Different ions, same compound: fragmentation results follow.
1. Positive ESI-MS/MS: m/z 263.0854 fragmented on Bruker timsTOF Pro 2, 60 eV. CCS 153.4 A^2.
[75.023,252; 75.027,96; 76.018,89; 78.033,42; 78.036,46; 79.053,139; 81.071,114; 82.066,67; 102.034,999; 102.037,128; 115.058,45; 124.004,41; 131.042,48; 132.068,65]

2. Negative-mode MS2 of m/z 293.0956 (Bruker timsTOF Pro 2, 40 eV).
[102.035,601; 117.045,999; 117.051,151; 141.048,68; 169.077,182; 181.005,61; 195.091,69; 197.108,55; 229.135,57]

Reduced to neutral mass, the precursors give 294.1043 from 263.0854 as [M+H-CH3OH]+, 294.1029 from 293.0956 as [M-H]-.
Elemental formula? C14H18N2O3S. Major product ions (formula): from the [M-H]- precursor, 102.035 C7H4N-. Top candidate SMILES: COC1CCCCC1NS(=O)(=O)c1ccccc1C#N.
